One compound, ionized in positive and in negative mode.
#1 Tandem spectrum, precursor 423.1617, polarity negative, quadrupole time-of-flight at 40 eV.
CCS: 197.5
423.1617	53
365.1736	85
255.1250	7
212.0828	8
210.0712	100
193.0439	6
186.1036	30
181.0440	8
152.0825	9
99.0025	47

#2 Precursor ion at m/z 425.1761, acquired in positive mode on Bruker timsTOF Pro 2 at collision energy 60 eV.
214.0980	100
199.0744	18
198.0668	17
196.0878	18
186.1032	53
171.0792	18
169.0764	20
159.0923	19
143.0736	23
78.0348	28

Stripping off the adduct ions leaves 424.1690 from 423.1617 as [M-H]-, 424.1688 from 425.1761 as [M+H]+.
FORMULA	C21H24N6O2S
FRAGMENTS	from the [M+H]+ precursor, 214.0980 C12H12N3O+, 196.0878 C12H10N3+, 186.1032 C11H12N3+, 169.0764 C11H9N2+, 78.0348 C5H4N+
SMILES	CC(C)c1c(C(=O)N2CCCC(C(=O)Nc3nccs3)C2)cnn1-c1ccccn1
